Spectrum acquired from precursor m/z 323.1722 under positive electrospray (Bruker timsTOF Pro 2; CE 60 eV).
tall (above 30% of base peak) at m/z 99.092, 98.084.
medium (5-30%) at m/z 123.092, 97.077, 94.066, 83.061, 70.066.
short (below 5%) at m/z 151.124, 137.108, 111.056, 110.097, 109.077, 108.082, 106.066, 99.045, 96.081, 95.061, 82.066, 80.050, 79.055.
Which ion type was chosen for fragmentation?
[M+H]+
Determine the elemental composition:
C15H22N4O4
Can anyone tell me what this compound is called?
2-cyclopropyl-2-(4-{[(5-methyl-1,2-oxazol-3-yl)carbamoyl]methyl}piperazin-1-yl)acetic acid
Which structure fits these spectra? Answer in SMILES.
Cc1cc(NC(=O)CN2CCN(C(C(=O)O)C3CC3)CC2)no1
